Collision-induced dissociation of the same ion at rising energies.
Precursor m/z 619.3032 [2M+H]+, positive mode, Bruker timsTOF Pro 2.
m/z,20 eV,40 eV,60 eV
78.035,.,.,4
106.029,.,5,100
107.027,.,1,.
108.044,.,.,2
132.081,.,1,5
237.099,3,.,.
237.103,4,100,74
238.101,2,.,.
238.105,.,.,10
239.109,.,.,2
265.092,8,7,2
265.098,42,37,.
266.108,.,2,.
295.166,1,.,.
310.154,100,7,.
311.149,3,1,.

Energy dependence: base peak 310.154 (C18H20N3O2+) at low CE -> 106.029 (C6H4NO+) at high CE.
Question: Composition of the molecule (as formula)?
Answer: C18H19N3O2
Question: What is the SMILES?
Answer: c1ncccc1C(=O)N1Cc2ccccc2CC1C(=O)NCC
